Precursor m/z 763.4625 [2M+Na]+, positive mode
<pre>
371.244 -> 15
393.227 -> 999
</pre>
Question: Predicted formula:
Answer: C21H30N4O2
Question: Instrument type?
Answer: Bruker timsTOF Pro 2
Question: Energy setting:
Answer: 20 eV
Question: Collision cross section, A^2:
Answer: 272.6
